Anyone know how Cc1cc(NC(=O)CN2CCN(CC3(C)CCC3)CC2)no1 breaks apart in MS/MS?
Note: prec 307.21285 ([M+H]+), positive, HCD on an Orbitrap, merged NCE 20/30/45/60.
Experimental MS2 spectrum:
strong (>30%): 55.05401 99.09135 307.21315
medium (5-30%): 56.04926 70.06483 83.08525 181.16990 225.13489
